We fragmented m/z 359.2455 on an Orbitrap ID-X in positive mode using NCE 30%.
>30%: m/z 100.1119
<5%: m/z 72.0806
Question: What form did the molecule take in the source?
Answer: [M+H]+
Question: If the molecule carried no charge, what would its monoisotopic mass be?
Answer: 358.2369
Question: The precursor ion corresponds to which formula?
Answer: C20H31N4O2+
Question: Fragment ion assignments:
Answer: 100.1119 C6H14N+
Question: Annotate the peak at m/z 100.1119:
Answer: C6H14N+
Question: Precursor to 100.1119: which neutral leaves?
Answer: C14H17N3O2
Question: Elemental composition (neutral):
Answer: C20H30N4O2
Question: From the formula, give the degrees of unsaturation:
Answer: 8
Question: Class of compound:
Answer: Phenylpropanoids and polyketides > Cinnamic acids and derivatives
Question: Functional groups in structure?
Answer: amide, tertiary amine, benzene ring, imidazole
Question: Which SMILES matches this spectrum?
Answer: CCCCc1nc2cc(C=CC(=O)NO)ccc2n1CCN(CC)CC
Question: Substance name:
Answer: Pracinostat
